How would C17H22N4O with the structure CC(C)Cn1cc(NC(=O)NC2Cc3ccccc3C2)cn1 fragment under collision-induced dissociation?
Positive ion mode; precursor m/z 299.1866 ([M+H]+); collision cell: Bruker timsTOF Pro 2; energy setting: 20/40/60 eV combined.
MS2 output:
above 30% of base peak: 110.036 [C4H4N3O+] 166.098 [C8H12N3O+] 299.187 [C17H23N4O+] | 5-30%: 115.055 [C9H7+] 117.071 [C9H9+] 134.097 [C9H12N+] 243.124 [C13H15N4O+] | below 5%: 84.056 [C3H6N3+] 91.055 [C7H7+] 127.062 [C4H7N4O+] 140.119 [C7H14N3+]
Collision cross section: 180.1
